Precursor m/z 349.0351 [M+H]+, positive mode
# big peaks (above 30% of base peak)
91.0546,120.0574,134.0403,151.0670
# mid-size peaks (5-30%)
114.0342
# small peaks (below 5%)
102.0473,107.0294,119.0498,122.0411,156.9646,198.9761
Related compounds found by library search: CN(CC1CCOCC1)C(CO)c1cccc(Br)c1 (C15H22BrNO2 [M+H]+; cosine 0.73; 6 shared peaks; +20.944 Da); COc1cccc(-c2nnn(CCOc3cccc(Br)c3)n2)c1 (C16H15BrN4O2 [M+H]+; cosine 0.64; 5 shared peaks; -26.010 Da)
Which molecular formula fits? C16H14BrFN2O
What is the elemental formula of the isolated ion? C16H15BrFN2O+
Characteristic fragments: 91.0546 = benzyl/tropylium
Q: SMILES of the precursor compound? c1(F)ccc(CNC(CO)c2cccc(Br)c2)cc1C#N
Instrument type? Bruker timsTOF Pro 2
CE: 40 eV
CCS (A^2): 177.9
